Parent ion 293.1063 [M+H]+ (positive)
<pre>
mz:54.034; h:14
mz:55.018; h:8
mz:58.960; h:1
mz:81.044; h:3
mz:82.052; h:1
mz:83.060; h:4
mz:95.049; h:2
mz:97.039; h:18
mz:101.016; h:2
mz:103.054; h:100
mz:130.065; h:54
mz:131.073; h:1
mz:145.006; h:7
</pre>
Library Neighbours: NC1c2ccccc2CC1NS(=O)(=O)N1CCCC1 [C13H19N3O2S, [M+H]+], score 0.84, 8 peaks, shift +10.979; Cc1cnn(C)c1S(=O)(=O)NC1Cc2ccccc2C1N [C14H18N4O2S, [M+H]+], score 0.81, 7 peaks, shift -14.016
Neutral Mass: 292.0994
Candidate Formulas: C11H18FN2O4P (+0.7 ppm), C13H16N4O2S (-1.3 ppm), C14H17N2O3P (+4.6 ppm); 21 CHNOPSFCl formulas within 5 ppm
Formula: C13H16N4O2S
Fragments: 145.006 C4H5N2O2S+; 130.065 C9H8N+; 103.054 C8H7+; 83.060 C4H7N2+; 54.034 C3H4N+
Name: N-[(1R,2R)-1-amino-2,3-dihydro-1H-inden-2-yl]-1-methyl-1H-pyrazole-5-sulfonamide
Smiles: Cn1nccc1S(=O)(=O)NC1Cc2ccccc2C1N
Instrument: Orbitrap ID-X
Collision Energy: 60% (normalized)
